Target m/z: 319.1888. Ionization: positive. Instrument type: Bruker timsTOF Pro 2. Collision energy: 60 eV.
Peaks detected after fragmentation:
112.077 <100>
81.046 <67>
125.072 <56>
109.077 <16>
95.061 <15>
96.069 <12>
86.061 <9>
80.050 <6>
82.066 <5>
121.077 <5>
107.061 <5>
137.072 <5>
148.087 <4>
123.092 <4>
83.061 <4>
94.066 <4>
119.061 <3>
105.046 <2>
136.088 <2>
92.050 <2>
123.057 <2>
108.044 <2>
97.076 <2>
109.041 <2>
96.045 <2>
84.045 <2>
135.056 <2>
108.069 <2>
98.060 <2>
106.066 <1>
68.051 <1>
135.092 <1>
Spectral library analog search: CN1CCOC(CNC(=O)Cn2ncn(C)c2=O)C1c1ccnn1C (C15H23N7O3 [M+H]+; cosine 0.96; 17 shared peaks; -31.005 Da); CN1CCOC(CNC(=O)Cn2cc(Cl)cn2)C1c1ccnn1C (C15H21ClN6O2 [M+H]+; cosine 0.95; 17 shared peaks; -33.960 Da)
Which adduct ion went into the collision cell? [M+H]+
Exact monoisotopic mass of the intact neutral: 318.1804
Which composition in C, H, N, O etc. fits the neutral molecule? C15H22N6O2
Fragment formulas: 125.072 C6H9N2O+, 112.077 C6H10NO+, 109.077 C6H9N2+, 95.061 C5H7N2+, 81.046 C4H5N2+
Record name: N-{[(2S,3S)-4-methyl-3-(1-methyl-1H-pyrazol-5-yl)morpholin-2-yl]methyl}-2-(1H-pyrazol-1-yl)acetamide
Propose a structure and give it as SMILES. CN1CCOC(CNC(=O)Cn2cccn2)C1c1ccnn1C
